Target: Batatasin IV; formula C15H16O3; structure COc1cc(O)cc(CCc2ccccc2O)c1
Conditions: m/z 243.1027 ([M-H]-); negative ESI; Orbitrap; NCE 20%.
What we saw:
{"data": {"137.060": [27, "C8H9O2-"], "243.102": [100, "C15H15O3-"]}}
